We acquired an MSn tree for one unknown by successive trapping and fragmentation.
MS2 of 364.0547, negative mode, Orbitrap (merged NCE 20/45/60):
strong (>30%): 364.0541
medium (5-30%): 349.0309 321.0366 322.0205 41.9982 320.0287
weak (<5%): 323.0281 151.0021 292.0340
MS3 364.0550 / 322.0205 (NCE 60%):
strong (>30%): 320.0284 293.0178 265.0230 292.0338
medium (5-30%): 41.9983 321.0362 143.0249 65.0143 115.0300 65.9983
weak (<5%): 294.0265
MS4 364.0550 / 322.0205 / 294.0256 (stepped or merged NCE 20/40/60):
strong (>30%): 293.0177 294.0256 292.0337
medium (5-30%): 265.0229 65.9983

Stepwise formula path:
C19H11FN3O2S-, minus C2H4N gives C17H7FN2O2S-, minus CO gives C16H7FN2OS-
Question: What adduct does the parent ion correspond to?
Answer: [M-H]-
Question: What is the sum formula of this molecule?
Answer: C19H12FN3O2S
Question: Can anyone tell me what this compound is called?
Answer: Afizagabar
Question: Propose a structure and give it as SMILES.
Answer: c1ccc(F)c2cc(C3=NN=C(C)Cc4cc5[nH]c(=O)oc5cc43)sc12
